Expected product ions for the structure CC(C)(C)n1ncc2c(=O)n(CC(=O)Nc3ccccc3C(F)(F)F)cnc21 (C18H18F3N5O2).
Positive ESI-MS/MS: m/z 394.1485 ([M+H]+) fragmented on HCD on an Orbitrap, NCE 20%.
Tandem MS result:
mz:394.1489, intensity:0.03
mz:338.0860, intensity:0.61
mz:233.1035, intensity:1.00
mz:177.0409, intensity:0.32
